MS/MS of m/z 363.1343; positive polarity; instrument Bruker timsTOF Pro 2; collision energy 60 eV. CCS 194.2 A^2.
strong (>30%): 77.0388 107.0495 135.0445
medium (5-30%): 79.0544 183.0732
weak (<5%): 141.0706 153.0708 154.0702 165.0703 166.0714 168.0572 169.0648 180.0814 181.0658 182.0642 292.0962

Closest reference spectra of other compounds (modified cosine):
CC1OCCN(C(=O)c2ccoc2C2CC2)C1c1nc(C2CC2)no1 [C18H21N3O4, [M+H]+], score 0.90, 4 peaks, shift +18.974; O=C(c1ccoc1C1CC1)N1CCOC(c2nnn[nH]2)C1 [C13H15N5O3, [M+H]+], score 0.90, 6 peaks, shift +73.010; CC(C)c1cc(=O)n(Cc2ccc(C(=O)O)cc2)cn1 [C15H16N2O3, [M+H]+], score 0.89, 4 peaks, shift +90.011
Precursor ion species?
[M+H]+
Candidate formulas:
C21H18N2O4 (+1.0 ppm), C16H18F4N2O3 (+4.6 ppm), C13H22F4N2O3S (-4.7 ppm), C16H21ClF6 (+9.5 ppm); 108 CHNOPSFCl formulas within 10 ppm
Elemental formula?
C21H18N2O4
Formula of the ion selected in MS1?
C21H19N2O4+
Elucidated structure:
Cc1ccc(O)cc1C(=O)Nc1ccc(Oc2cccc(C(N)=O)c2)cc1
Compound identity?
N-[4-(3-carbamoylphenoxy)phenyl]-5-hydroxy-2-methylbenzamide
